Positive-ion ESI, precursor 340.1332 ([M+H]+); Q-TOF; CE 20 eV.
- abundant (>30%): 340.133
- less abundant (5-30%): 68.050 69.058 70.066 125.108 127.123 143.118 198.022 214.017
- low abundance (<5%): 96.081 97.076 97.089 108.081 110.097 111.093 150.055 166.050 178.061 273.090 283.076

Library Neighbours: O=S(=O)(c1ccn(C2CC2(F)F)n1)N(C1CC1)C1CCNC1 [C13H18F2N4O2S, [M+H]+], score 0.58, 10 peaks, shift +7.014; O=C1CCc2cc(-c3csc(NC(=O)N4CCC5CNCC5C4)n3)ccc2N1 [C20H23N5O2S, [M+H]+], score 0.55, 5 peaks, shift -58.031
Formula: C15H21N3O4S
Precursor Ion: C15H22N3O4S+
Smiles: c1cc(NC(=O)OC)ccc1S(=O)(=O)N(C1CC1)C1CCNC1
